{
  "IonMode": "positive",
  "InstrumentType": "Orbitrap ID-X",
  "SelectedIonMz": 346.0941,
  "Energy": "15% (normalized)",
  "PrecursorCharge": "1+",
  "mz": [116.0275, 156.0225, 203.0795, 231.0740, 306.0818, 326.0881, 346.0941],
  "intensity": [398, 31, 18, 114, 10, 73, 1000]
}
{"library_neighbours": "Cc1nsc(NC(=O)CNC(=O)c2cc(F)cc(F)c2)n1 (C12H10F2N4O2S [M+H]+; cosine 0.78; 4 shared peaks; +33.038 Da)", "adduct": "[M+H]+", "neutral_mass": "345.0871", "formula": "C13H14F3N5OS", "fragments": "326.0881 C13H14F2N5OS+; 231.0740 C10H10F3N2O+; 116.0275 C3H6N3S+", "smiles": "n1c(C(F)(F)F)c2c(n1CC(=O)Nc1nnc(C)s1)CCCC2"}
